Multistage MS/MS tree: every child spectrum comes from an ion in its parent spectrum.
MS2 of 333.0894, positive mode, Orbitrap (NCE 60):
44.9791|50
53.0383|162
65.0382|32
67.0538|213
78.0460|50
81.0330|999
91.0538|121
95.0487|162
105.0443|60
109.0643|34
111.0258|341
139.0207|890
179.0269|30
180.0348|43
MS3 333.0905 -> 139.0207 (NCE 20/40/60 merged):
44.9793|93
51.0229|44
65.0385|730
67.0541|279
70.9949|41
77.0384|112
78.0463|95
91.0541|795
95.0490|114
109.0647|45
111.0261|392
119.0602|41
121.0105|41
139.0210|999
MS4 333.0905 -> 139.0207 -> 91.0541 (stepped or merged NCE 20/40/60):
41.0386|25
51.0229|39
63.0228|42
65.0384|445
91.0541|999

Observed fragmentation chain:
C16H17N2O4S+ -(C9H10N2O3)-> C7H7OS+ -(OS)-> C7H7+
Adduct: [M+H]+
Formula: C16H16N2O4S
Smiles: Cc1nc(S(=O)(=O)c2ccc(C)cc2)c(NCc2ccco2)o1
